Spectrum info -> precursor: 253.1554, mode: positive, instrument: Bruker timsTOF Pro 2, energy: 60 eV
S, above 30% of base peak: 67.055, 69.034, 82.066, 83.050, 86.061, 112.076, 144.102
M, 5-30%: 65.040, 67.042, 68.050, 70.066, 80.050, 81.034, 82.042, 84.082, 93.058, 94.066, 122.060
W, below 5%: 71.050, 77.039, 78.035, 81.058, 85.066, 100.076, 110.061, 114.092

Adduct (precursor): [M+H]+. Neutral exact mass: 252.1474. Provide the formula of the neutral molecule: C13H20N2O3. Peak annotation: 144.102 C7H14NO2+; 112.076 C6H10NO+; 86.061 C4H8NO+; 83.050 C5H7O+; 82.066 C5H8N+. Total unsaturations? 5. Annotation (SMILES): COC1CC(CO)N(Cc2ncc(C3CC3)o2)C1.
